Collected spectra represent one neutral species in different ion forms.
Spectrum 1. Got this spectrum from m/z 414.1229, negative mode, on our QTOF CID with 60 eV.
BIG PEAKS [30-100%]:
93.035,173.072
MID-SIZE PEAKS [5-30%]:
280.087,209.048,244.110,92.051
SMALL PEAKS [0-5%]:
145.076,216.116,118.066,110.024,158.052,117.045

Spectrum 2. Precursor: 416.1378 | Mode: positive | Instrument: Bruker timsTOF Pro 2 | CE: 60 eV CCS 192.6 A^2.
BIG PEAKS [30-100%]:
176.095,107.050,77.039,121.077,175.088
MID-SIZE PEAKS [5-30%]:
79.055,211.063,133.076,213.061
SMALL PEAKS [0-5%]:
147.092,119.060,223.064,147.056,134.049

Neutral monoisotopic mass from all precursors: 415.1302 from 414.1229 as [M-H]-; 415.1305 from 416.1378 as [M+H]+.
FORMULA: C21H22ClN3O4
FRAGMENTS: from the [M+H]+ precursor, 211.063 C10H12ClN2O+, 133.076 C8H9N2+, 107.050 C7H7O+, 79.055 C6H7+, 77.039 C6H5+
SMILES: C1CCC(=O)N1c1ccc(NC(=O)C(C)NC(=O)COc2ccccc2)cc1Cl
